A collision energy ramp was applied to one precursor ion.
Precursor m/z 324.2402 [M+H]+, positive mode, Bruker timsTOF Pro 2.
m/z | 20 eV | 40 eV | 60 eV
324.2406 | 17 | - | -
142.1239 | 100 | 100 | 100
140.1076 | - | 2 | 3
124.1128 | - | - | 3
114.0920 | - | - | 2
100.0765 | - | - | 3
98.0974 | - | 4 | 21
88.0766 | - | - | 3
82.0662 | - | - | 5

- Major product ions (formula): 142.1239 C8H16NO+; 98.0974 C6H12N+
- Formula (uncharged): C16H29N5O2
- Top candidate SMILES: Cc1n[nH]c(C)c1NC(=O)CN(C)CC1CCN(CCO)CC1
